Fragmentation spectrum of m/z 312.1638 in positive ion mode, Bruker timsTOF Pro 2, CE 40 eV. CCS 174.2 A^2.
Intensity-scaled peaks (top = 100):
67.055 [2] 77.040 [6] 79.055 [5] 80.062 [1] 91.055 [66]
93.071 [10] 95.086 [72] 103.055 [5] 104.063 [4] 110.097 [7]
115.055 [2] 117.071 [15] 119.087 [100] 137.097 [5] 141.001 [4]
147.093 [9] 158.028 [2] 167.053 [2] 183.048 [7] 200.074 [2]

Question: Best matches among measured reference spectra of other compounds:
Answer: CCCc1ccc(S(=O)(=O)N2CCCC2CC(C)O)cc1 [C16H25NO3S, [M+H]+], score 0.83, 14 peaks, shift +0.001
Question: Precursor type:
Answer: [M+H]+
Question: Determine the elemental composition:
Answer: C16H25NO3S
Question: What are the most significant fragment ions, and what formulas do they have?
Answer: 183.048 C9H11O2S+; 119.087 C9H11+; 117.071 C9H9+; 110.097 C7H12N+; 95.086 C7H11+; 93.071 C7H9+; 91.055 C7H7+; 77.040 C6H5+
Question: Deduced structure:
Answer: CC(C)c1cccc(S(=O)(=O)NC2CCCC2(C)CO)c1
